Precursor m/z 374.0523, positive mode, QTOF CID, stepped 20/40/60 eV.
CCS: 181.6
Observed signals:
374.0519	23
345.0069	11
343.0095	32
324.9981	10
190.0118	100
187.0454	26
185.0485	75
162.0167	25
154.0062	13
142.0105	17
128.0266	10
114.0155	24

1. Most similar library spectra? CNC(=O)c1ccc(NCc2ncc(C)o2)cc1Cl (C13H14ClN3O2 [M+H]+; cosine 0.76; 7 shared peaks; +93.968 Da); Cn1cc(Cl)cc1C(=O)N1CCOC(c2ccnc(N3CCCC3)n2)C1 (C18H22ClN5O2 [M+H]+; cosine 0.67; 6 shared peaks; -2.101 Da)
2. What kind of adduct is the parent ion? [M+H]+
3. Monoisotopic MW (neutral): 373.0441
4. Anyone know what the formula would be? C15H11ClF3N3O3
5. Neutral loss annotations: CH5N (methylamine) to 343.0095
6. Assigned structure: CNC(=O)c1cc(NC(=O)c2ccc(C(F)(F)F)[nH]c2=O)ccc1Cl
7. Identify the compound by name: N-[4-chloro-3-(methylcarbamoyl)phenyl]-2-oxo-6-(trifluoromethyl)-1,2-dihydropyridine-3-carboxamide
